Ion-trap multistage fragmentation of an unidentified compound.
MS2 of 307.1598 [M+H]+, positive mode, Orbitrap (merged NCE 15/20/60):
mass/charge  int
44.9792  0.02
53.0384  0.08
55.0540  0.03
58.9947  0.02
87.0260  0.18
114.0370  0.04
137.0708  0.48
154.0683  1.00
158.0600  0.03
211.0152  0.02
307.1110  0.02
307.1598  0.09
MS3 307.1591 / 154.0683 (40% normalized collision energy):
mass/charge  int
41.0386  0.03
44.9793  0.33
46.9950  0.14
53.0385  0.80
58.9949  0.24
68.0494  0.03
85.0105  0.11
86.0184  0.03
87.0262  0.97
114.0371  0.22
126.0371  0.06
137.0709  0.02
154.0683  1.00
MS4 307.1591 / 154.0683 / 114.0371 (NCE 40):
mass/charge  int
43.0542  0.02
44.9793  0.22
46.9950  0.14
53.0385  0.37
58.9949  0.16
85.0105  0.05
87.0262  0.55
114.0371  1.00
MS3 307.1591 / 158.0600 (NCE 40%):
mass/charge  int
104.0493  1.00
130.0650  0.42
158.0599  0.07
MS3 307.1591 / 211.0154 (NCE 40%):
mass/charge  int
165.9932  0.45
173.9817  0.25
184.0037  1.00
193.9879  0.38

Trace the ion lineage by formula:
C15H23N4OS+, minus C7H11N3O gives C8H12NS+, minus C3H4 gives C5H8NS+
formula: C15H22N4OS
smiles: Cc1nc(C(C)(C)NC(=O)c2c(C)nn(C)c2C)sc1C
